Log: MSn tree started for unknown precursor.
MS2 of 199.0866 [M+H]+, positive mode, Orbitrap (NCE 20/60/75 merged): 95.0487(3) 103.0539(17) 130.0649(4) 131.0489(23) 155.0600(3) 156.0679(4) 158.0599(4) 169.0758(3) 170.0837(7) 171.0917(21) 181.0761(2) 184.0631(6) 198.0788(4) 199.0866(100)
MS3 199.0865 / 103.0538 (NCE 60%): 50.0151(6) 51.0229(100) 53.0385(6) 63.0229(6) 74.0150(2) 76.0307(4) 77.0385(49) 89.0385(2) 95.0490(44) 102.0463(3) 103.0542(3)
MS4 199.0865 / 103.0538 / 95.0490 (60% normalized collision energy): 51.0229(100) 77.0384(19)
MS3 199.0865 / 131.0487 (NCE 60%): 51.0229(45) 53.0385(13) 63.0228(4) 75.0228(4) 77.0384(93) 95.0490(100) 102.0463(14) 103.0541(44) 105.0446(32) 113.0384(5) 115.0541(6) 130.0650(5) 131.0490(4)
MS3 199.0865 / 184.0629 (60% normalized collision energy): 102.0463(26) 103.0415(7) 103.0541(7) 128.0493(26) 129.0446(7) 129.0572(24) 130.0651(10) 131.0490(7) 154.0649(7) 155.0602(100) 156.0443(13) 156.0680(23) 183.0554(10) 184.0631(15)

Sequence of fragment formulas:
C12H11N2O+, minus CH3 gives C11H8N2O+
Candidate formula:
C12H10N2O
Chemotaxonomic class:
Alkaloids and derivatives / Harmala alkaloids
Biosynthetic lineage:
Alkaloids; Tryptophan alkaloids; Carboline alkaloids
Give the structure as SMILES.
Cc1[nH]ccc2c1[nH]c1cc(=O)ccc12
Identified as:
Harmol
Reported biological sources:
Peganum harmala, Passiflora incarnata, Passiflora sexflora, Passiflora macrophylla and 5 more
